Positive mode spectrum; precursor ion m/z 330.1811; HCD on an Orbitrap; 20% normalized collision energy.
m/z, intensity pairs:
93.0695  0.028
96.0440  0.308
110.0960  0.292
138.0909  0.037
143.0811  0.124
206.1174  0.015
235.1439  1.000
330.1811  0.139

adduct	[M+H]+
neutral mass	329.1739
precursor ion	C18H24N3O3+
formula	C18H23N3O3
groups	amide; lactam; pyridine; piperidine; pyrrolidine
smiles	O=C1CCC(C(=O)N2C3CCC2CC(Oc2ccccn2)C3)CN1
